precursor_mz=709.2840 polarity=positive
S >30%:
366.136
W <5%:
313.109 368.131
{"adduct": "[2M+Na]+", "formula": "C17H21N5OS", "smiles": "C(Sc1nnc(CC)[nH]1)C(=O)N(CCC#N)c1cc(C)cc(C)c1", "name": "N-(2-cyanoethyl)-N-(3,5-dimethylphenyl)-2-[(5-ethyl-4H-1,2,4-triazol-3-yl)sulfanyl]acetamide", "instrument": "Bruker timsTOF Pro 2", "collision_energy": "60 eV", "ccs": "273.3"}
